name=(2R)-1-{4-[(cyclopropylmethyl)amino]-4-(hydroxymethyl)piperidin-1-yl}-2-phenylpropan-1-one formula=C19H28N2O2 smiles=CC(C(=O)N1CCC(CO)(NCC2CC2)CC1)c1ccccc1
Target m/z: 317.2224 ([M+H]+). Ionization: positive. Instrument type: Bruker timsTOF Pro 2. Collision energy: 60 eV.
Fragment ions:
77.040	12
79.055	14
81.058	3
96.081	19
103.055	13
105.070	100
114.092	7
CCS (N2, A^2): 171.0
